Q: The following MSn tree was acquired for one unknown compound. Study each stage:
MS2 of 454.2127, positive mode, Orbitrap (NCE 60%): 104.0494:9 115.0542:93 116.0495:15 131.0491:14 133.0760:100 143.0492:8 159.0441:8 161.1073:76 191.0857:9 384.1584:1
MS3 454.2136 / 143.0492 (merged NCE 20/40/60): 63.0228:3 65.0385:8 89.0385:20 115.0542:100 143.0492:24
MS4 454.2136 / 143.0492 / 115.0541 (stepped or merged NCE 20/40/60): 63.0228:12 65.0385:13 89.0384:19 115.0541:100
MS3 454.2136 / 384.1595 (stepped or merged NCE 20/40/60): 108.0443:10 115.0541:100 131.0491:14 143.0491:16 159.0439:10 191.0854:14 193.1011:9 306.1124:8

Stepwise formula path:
C28H28N3O3+, minus C18H21N3O2 gives C10H7O+, minus CO gives C9H7+
C28H28N3O3+, minus C3H6N2 gives C25H22NO3+
{"adduct": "[M+H]+", "formula": "C28H27N3O3", "smiles": "C1(=O)C2C(c3ccccc3)N3CCCN3C2(c2ccccc2)C(=O)N1c1ccc(OCC)cc1"}
